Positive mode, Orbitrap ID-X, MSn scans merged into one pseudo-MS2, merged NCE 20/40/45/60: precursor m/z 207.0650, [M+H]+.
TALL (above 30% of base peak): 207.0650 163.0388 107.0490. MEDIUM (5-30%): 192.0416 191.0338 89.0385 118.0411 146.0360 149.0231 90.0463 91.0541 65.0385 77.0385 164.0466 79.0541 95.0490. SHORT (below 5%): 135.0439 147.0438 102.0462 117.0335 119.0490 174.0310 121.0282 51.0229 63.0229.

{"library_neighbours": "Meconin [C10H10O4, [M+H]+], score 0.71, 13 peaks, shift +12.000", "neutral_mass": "206.0579", "formula": "C11H10O4", "precursor_ion": "C11H11O4+", "neutral_losses": "CH3 (a methyl radical) to 192.0416", "class": "Phenylpropanoids and polyketides / Coumarins and derivatives", "np_class": "Shikimates and Phenylpropanoids > Coumarins", "groups": "methoxy; benzene ring", "smiles": "COc1ccc2ccc(=O)oc2c1OC", "name": "7,8-Dimethoxycoumarin", "reported_from": "Citrus medica, Citrus maxima"}
